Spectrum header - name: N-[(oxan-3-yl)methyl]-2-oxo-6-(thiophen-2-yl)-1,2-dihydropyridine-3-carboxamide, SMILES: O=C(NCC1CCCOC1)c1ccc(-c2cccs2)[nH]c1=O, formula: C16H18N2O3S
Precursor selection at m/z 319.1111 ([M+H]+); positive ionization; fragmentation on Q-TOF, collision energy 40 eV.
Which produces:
[
120.008	0.02 C6H2NO2+
121.011	0.04
148.022	0.03 C8H6NS+
203.027	0.07 C10H7N2OS+
204.012	1.00 C10H6NO2S+
206.008	0.06
]
